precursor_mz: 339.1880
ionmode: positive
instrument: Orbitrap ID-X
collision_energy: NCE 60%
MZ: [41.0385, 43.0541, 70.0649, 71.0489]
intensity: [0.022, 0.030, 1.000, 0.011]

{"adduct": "[M+H]+", "neutral_mass": "338.1806", "candidate_formulas": "C18H24F2N2O2 (+0.4 ppm), C23H27Cl (+1.8 ppm), C14H31N2O3PS (+4.2 ppm); 19 CHNOPSFCl formulas within 5 ppm", "formula": "C18H24F2N2O2", "fragments": "70.0649 C4H8N+; 43.0541 C3H7+", "smiles": "CCN(Cc1c(F)cccc1F)C(=O)C1CCCN1C(=O)C(C)C"}
